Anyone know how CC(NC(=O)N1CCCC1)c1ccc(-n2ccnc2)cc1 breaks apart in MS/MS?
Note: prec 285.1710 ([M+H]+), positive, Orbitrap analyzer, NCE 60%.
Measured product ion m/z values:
tall (> 30 %): m/z 144.0680; 171.0918; 214.0977
medium (5–30 %): m/z 69.0696; 170.0713; 171.0784; 172.0995
